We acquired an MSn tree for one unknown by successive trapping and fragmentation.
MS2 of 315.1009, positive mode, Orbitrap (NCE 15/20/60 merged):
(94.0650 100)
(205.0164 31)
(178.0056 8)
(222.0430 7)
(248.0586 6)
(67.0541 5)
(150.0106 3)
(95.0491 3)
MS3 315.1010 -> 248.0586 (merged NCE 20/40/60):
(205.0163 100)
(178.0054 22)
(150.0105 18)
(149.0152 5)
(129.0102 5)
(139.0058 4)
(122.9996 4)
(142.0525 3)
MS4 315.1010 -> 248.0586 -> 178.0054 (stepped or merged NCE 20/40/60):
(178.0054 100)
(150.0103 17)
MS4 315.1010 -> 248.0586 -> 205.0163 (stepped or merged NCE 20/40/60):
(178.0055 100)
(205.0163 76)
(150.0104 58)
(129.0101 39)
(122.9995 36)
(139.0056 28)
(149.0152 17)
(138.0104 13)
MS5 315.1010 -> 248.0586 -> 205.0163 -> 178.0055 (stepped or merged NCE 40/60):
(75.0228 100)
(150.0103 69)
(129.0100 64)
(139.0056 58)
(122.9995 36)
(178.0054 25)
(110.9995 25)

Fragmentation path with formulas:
C16H16ClN4O+ -(C4H5N)-> C12H11ClN3O+ -(C2H5N)-> C10H6ClN2O+ -(CHN)-> C9H5ClNO+
Q: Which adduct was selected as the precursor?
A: [M+H]+
Q: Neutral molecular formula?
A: C16H15ClN4O
Q: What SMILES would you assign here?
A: CC(NC(=O)c1cn[nH]c1-c1cccc(Cl)c1)c1ccc[nH]1
